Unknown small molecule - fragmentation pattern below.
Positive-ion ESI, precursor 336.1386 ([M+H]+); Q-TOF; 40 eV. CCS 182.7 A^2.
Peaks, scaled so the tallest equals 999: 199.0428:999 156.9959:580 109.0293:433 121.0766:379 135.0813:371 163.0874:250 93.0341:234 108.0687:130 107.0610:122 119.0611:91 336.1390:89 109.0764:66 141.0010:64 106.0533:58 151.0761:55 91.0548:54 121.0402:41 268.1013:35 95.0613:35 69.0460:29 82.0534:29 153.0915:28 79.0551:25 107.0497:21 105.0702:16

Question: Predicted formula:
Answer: C16H21N3O3S
Question: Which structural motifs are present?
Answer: sulfonamide, benzene ring, pyrrolidine, imidazole
Question: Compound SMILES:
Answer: O(CCC)c1ccc(S(=O)(=O)N2CCCC2c2ncc[nH]2)cc1
